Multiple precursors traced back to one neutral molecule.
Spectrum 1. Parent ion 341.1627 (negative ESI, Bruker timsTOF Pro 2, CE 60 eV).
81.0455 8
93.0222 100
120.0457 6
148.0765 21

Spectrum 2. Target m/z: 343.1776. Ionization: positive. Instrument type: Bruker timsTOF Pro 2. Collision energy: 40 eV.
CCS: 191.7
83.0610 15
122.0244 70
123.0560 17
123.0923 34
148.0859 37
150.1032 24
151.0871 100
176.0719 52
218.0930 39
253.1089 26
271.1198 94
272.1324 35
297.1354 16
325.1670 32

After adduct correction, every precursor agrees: 342.1700 from 341.1627 as [M-H]-; 342.1703 from 343.1776 as [M+H]+.
Q: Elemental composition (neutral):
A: C18H22N4O3
Q: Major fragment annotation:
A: from the [M+H]+ precursor, 271.1198 C14H15N4O2+; 176.0719 C10H10NO2+; 151.0871 C8H11N2O+; 148.0859 C8H10N3+; 122.0244 C6H4NO2+
Q: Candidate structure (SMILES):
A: Cn1ccnc1C1OCCC1NC(=O)c1ccnc(OC2CCC2)c1
Q: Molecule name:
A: 2-cyclobutoxy-N-[(2S,3S)-2-(1-methyl-1H-imidazol-2-yl)oxolan-3-yl]pyridine-4-carboxamide
